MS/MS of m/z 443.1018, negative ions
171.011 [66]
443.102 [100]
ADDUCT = [M+Cl]-
CANDIDATE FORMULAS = C13H29ClN2O8S (-2.2 ppm), C25H19F3O2 (-3.2 ppm), C21H25ClO6 (-3.8 ppm), C20H25FN2O2S2 (-4.3 ppm), C16H31Cl2FO4S (+4.9 ppm); 95 CHNOPSFCl formulas within 5 ppm
FORMULA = C21H25ClO6
INSTRUMENT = Orbitrap ID-X
COLLISION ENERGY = NCE 20%
